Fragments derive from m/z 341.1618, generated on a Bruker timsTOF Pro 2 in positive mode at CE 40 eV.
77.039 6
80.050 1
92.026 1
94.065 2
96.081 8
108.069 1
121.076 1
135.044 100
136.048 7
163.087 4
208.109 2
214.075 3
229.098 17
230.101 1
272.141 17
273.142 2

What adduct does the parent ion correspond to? [M+H]+
Molecular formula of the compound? C18H20N4O3
Note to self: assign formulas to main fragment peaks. 272.141 C15H18N3O2+, 229.098 C13H13N2O2+, 96.081 C6H10N+
Which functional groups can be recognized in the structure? methoxy, tertiary amine, benzene ring, piperidine
Give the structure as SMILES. c1cccc(OC)c1-c1nc(C2CCN(Cc3ccon3)CC2)no1
